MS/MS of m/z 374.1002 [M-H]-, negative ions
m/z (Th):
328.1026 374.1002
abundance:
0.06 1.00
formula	C18H21N3O2S2
instrument	Orbitrap ID-X
collision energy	NCE 20%
